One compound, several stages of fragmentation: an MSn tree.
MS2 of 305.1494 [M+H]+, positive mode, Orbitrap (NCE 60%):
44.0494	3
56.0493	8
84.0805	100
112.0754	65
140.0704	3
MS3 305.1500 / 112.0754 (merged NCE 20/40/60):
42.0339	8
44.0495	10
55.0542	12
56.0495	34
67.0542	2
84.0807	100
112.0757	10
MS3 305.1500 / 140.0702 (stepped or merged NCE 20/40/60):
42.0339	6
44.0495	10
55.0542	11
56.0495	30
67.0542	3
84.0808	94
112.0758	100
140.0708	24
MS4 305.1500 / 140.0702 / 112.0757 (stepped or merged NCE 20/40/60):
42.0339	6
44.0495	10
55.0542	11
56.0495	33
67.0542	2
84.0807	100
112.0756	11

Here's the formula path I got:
C16H21N2O4+, minus C10H11NO3 gives C6H10NO+
C16H21N2O4+, minus C9H11NO2 gives C7H10NO2+, minus CO gives C6H10NO+
1. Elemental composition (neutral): C16H20N2O4
2. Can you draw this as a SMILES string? CN(Cc1ccc(C(=O)O)cc1)C(=O)CN1CCCCC1=O
